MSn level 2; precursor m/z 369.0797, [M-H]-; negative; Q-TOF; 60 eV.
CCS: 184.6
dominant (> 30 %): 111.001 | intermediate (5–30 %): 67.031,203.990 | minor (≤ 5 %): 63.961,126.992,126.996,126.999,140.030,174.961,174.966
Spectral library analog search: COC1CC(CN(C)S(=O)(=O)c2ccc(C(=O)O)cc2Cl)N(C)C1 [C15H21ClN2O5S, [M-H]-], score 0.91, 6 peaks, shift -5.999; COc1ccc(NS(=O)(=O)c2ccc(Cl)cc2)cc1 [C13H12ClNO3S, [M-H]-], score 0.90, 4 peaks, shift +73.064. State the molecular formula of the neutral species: C15H19ClN4O3S. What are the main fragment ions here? 203.990 C7H7ClNO2S-; 174.961 C6H4ClO2S-; 111.001 C6H4Cl-; 67.031 C3H3N2-. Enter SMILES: CN(CC(=O)NCCCn1ccnc1)S(=O)(=O)c1ccc(Cl)cc1. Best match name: N-[3-(1H-imidazol-1-yl)propyl]-2-(N-methyl-4-chlorobenzenesulfonamido)acetamide.
